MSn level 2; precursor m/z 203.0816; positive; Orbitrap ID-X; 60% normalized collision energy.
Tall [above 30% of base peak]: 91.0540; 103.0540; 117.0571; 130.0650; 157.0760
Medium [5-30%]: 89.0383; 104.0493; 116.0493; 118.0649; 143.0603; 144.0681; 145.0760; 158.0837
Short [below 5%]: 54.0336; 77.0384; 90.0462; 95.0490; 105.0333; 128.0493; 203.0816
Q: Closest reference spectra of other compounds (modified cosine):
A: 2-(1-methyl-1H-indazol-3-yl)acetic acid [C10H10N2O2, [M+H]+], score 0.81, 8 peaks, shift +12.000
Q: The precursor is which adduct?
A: [M+H]+
Q: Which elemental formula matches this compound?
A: C11H10N2O2
Q: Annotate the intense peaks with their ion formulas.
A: 158.0837 C10H10N2+, 157.0760 C10H9N2+, 145.0760 C9H9N2+, 144.0681 C9H8N2+, 143.0603 C9H7N2+, 128.0493 C9H6N+
Q: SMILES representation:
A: OC(=O)Cn1cncc1-c1ccccc1
